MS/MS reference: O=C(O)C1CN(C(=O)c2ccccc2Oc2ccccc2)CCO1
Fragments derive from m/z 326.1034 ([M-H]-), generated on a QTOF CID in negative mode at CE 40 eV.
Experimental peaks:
strong (>30%): 92.052 [C6H6N-] 118.067 [C8H8N-]
medium (5-30%): 93.034 [C6H5O-] 116.052 [C8H6N-] 169.065 [C12H9O-]
weak (<5%): 137.026 145.030 [C9H5O2-]
